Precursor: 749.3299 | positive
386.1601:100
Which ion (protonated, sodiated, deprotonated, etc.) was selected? [2M+Na]+. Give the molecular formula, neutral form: C20H21N5O2. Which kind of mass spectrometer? Bruker timsTOF Pro 2. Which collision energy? stepped 20/40/60 eV. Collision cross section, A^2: 265.3.
